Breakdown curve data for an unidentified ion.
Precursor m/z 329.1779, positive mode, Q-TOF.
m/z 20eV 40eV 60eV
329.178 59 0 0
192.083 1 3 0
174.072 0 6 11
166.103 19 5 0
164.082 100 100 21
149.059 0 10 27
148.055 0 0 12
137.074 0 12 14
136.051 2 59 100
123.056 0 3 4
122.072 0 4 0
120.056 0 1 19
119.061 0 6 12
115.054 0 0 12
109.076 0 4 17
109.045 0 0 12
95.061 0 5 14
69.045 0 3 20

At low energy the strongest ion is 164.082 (C8H10N3O+), but at high energy 136.051 (C6H6N3O+) outgrows it.
{"adduct": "[M+H]+", "fragments": "174.072 C11H9FN+, 166.103 C10H13FN+, 164.082 C8H10N3O+, 149.059 C7H7N3O+, 148.055 C9H7FN+, 136.051 C6H6N3O+, 119.061 C7H7N2+, 115.054 C9H7+", "formula": "C18H21FN4O", "smiles": "Cc1cc(F)cc2c1CN(C(=O)Nc1cn(C)nc1C1CC1)CC2"}
